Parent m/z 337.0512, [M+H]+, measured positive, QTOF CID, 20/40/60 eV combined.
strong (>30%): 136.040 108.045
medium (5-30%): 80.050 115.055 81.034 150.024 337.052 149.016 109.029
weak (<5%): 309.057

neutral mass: 336.0432
candidate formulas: C10H11F3N6S2 (+0.2 ppm), C16H14Cl2N2O2 (+2.1 ppm), C15H5FN6O3 (+9.5 ppm); 125 CHNOPSFCl formulas within 10 ppm
formula: C16H14Cl2N2O2
groups: amide, benzene ring, aryl chloride
smiles: c1(C2(NC(=O)c3ocnc3C3CC3)CC2)ccc(Cl)c(Cl)c1
name: 4-cyclopropyl-N-[1-(3,4-dichlorophenyl)cyclopropyl]-1,3-oxazole-5-carboxamide
